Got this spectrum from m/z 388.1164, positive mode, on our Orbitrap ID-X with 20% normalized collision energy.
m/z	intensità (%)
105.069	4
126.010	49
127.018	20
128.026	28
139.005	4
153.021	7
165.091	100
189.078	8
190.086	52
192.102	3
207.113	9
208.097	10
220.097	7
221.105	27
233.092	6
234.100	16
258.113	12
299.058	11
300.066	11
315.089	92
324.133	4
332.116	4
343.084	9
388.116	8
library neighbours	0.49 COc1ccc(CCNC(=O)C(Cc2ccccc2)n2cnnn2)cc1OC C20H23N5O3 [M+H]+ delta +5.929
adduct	[M+H]+
candidate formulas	C13H23F2N3O4S2 (-1.8 ppm), C18H18ClN5O3 (-1.8 ppm), C10H23FN7O2PS2 (+3.9 ppm); 65 CHNOPSFCl formulas within 5 ppm
formula	C18H18ClN5O3
fragments	208.097 C11H14NO3+; 192.102 C11H14NO2+; 190.086 C11H12NO2+; 165.091 C10H13O2+; 105.069 C8H9+
smiles	COc1ccc(CCNC(=O)c2nnn(-c3ccc(Cl)cc3)n2)cc1OC
